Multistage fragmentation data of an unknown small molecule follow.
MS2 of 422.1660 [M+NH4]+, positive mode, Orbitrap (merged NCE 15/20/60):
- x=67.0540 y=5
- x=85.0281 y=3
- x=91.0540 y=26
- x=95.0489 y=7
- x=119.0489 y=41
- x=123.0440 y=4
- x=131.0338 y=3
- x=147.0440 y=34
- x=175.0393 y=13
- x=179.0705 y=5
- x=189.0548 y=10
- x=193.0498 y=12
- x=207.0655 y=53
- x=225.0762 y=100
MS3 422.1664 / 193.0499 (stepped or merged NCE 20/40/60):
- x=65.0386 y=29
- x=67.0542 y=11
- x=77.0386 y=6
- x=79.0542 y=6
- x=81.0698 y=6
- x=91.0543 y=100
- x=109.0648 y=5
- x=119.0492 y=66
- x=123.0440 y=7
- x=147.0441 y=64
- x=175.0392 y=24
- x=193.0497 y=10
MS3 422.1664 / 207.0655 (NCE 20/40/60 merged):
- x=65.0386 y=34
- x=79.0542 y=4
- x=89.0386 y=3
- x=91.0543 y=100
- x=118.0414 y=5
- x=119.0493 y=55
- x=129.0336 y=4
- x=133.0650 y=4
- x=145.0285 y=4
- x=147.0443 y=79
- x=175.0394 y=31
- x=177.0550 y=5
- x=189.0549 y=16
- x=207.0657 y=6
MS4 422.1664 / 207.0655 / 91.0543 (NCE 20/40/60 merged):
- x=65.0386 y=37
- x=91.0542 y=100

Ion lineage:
C17H28NO11+, minus C7H19NO7 gives C10H9O4+
C17H28NO11+, minus C6H17NO7 gives C11H11O4+, minus C4H4O4 gives C7H7+
{"formula": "C17H24O11", "smiles": "COC(=O)C1=COC(OC2OC(CO)C(O)C(O)C2O)C2C(CO)=CC(O)C12", "name": "Deacetylasperulosidic acid methyl ester"}
